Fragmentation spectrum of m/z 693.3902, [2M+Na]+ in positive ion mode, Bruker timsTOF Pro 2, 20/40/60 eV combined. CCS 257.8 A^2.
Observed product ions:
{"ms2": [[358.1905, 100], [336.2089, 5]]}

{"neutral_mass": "335.1998", "formula": "C21H25N3O"}
